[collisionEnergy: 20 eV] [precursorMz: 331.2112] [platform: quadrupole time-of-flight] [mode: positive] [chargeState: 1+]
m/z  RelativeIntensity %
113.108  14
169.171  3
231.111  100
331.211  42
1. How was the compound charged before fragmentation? [M+H]+
2. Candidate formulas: C16H25F3N4 (+2.4 ppm), C18H34OS2 (-3.6 ppm), C11H26N10S (-7.1 ppm); 21 CHNOPSFCl formulas within 10 ppm
3. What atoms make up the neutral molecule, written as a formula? C16H25F3N4
4. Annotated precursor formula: C16H26F3N4+
5. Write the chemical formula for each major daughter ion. 231.111 C11H14F3N2+, 113.108 C6H13N2+
6. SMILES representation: CN1CCN(CCC(C)(C)Nc2ccc(C(F)(F)F)cn2)CC1
